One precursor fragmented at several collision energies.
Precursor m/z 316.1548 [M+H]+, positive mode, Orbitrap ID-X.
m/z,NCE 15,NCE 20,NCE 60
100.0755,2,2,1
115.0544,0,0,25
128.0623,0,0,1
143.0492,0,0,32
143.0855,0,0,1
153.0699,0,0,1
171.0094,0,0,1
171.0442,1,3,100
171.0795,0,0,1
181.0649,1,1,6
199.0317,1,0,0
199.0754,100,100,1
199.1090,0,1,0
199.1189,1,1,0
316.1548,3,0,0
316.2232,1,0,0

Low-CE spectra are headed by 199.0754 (C13H11O2+); high-CE spectra are headed by 171.0442 (C11H7O2+).
- So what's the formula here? C18H21NO4
- Structural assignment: CCOc1ccc2ccccc2c1C(=O)N1CC(O)CC(O)C1
- Name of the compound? (3R,5S)-1-(2-ethoxynaphthalene-1-carbonyl)piperidine-3,5-diol
